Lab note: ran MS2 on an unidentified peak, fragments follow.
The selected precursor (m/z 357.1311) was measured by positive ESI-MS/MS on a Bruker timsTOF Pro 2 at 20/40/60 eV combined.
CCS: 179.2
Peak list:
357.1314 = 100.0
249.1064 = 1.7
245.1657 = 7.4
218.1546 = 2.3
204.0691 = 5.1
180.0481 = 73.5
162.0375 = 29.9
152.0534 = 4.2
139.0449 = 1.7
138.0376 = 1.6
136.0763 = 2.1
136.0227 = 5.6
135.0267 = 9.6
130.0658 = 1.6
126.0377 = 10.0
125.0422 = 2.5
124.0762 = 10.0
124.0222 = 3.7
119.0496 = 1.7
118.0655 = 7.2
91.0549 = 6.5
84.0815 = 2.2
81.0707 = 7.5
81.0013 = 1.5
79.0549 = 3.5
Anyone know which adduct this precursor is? [M+H]+
Neutral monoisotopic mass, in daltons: 356.1228
Assign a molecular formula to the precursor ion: C16H25N2O3S2+
Formula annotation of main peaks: 180.0481 C9H10NOS+; 162.0375 C9H8NS+; 126.0377 C6H8NS+
Formula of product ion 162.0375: C9H8NS+
How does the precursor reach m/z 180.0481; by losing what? C7H15NO2S
Give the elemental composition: C16H24N2O3S2
Compute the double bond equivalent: 6
Groups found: amide, piperidine, thiazole
Structure, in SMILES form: CS(=O)(=O)CC1CCCCN1C(=O)c1scnc1C1CCCC1
Structure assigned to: 1-(4-cyclopentyl-1,3-thiazole-5-carbonyl)-2-(methanesulfonylmethyl)piperidine
